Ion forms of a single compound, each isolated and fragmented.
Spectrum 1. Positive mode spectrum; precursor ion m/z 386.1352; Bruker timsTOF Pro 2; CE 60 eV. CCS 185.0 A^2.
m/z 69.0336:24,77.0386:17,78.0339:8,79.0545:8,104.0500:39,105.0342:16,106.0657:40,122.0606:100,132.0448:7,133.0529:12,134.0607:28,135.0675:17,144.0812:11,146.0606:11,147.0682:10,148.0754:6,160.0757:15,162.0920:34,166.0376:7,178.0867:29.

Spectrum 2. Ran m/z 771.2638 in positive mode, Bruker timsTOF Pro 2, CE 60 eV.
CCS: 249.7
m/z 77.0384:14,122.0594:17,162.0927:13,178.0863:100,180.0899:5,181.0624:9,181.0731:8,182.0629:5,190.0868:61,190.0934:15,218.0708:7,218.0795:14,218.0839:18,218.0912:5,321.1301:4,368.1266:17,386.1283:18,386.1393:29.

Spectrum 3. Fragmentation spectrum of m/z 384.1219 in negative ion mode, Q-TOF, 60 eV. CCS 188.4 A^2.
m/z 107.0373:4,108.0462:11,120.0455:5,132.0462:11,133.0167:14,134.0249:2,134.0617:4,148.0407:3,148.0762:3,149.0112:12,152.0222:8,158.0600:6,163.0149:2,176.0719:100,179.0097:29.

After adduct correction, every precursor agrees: 385.1279 from 386.1352 as [M+H]+, 385.1283 from 771.2638 as [2M+H]+, 385.1292 from 384.1219 as [M-H]-.
Formula	C19H19N3O6
Fragments	from the [M+H]+ precursor, 178.0867 C10H12NO2+; 162.0920 C10H12NO+; 122.0606 C7H8NO+; 106.0657 C7H8N+; 104.0500 C7H6N+
Smiles	COc1ccc([N+](=O)[O-])cc1NC(=O)COc1cccc(N2CCCC2=O)c1
Name	N-(2-methoxy-5-nitrophenyl)-2-[3-(2-oxopyrrolidin-1-yl)phenoxy]acetamide
